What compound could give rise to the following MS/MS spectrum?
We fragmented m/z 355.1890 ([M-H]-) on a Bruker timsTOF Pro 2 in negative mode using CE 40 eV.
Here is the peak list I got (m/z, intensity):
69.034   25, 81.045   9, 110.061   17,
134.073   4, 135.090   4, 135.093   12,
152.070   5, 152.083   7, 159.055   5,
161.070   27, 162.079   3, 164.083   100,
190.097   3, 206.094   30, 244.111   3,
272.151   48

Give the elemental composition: C18H24N6O2. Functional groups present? amide, lactam, imidazole, pyrazole. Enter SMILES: Cc1c(NC(=O)C2CCC(=O)N(C3CC3)C2c2nccn2C)cnn1C.
